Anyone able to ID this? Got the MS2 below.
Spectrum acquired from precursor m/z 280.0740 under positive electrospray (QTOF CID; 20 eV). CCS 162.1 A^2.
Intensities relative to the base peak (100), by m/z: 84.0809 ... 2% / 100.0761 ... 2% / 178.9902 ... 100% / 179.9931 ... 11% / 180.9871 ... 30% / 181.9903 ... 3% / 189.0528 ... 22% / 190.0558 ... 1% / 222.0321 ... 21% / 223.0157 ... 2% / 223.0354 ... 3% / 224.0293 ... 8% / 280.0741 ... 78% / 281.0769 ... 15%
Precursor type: [M+H]+. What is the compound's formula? C14H14ClNO3. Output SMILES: CC1COCCN1C(=O)c1cc2cc(Cl)ccc2o1.
